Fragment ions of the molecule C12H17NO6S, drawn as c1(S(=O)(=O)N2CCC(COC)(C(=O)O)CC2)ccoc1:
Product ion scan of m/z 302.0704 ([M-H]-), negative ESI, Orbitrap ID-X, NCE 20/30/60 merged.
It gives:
63.962,184;64.970,70;67.018,96;94.066,211;130.980,90;145.991,76;226.054,1000;302.070,510
